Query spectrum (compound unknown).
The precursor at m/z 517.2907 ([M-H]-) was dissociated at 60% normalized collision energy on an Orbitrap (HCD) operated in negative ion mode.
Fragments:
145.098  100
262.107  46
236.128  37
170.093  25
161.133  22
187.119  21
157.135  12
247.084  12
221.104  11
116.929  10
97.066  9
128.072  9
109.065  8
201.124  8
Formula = C28H42N2O7
Class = Phenylpropanoids and polyketides > Macrolactams
Smiles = COC1CCC=C(C)C(=O)Nc2cc(O)cc(c2)CC(C)CC(OC)C(O)C(C)C=C(C)C1OC(N)=O
